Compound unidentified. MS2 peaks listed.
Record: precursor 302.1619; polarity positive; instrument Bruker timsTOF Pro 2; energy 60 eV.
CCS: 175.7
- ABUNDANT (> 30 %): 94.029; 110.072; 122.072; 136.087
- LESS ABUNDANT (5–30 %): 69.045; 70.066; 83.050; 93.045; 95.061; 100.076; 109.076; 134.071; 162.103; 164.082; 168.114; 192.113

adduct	[M+H]+
formula	C15H19N5O2
smiles	Cc1nccc(NC2COCCC2NC(=O)c2ccc[nH]2)n1
